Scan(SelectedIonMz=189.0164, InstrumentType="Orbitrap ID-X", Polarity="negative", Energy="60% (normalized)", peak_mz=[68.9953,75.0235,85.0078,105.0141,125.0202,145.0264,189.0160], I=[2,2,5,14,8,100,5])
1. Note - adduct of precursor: [M-H]-
2. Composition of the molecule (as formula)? C8H5F3O2
3. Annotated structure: c1(C(F)(F)F)ccc(C(=O)O)cc1
4. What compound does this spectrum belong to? 4-(Trifluoromethyl)benzoic acid
